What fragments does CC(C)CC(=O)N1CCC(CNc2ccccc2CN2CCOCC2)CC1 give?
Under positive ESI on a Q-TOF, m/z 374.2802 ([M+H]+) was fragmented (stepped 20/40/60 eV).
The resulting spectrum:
high (30-100%): m/z 287.213 [C18H27N2O+] / 96.081 [C6H10N+]
mid (5-30%): m/z 186.128 [C13H16N+]
low (0-5%): m/z 203.154 [C13H19N2+] / 152.144 [C10H18N+] / 374.281 [C22H36N3O2+]
Ion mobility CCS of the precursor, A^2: 187.6
